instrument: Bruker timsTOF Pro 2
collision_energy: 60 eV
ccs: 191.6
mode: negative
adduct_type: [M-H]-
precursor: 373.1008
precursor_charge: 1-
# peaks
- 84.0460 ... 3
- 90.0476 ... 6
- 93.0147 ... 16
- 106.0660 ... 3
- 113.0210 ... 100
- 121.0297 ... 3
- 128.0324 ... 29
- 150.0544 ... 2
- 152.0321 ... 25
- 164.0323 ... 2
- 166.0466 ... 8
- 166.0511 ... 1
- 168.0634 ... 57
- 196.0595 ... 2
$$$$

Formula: C19H16F2N2O4
Fragments: 168.0634 C9H8F2N-; 166.0466 C9H6F2N-; 152.0321 C8H4F2N-; 128.0324 C6H4F2N-; 113.0210 C6H3F2-; 106.0660 C7H8N-; 93.0147 C6H2F-; 90.0476 C7H6-
Smiles: O=C(O)c1ccc(CNC(=O)C2CCN(c3ccc(F)c(F)c3)C2=O)cc1
